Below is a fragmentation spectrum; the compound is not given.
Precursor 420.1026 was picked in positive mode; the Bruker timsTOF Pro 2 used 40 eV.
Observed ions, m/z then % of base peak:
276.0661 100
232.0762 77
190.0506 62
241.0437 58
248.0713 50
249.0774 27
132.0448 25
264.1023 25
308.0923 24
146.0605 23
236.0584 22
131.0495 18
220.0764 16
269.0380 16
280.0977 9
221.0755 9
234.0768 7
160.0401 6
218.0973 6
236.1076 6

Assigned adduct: [M+H]+. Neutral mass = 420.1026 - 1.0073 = 419.0953 Da.
Taking C22H17N3O4S from the 225 candidates at 10 ppm (+3.2 ppm error, RDBE 16).
MS2 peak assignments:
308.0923 C18H14NO4+, loss of C4H4N2S
276.0661 C17H10NO3+, loss of C5H8N2OS
264.1023 C17H14NO2+, loss of C5H4N2O2S
248.0713 C16H10NO2+, loss of C6H8N2O2S
241.0437 C13H9N2OS+, loss of C9H9NO3
232.0762 C16H10NO+, loss of C6H8N2O3S
146.0605 C9H8NO+, loss of C13H10N2O3S
132.0448 C8H6NO+, loss of C14H12N2O3S
131.0495 C9H7O+, loss of C13H11N3O3S
Fragment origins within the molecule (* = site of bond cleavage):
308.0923 *Cc1c(C(=O)Nc2cccc(C(=O)OC)c2)oc2ccccc12
276.0661 *Cc1c(C(=O)Nc2cccc(C(*)=O)c2)oc2ccccc12
248.0713 *Cc1c(C(=O)Nc2cccc(*)c2)oc2ccccc12
241.0437 *c1oc2ccccc2c1CSc1ncccn1
With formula C22H17N3O4S, the structure that explains the spectrum is COC(=O)c1cccc(NC(=O)c2oc3ccccc3c2CSc2ncccn2)c1.
